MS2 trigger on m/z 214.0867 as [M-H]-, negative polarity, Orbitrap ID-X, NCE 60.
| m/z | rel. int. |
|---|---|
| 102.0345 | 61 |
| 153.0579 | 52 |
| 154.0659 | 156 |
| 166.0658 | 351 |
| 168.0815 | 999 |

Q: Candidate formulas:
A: C8H13F4NO (+3.0 ppm), C13H13NO2 (-3.0 ppm), C6H10FN7O (+4.1 ppm), C5H15ClFN5O (-4.4 ppm); 5 CHNOPSFCl formulas within 5 ppm
Q: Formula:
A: C13H13NO2
Q: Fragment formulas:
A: 168.0815 C12H10N-, 166.0658 C12H8N-, 154.0659 C11H8N-
Q: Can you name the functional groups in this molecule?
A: carboxylic acid, nitrile, benzene ring
Q: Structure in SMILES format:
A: O=C(O)C1(c2cccc(C#N)c2)CC1(C)C
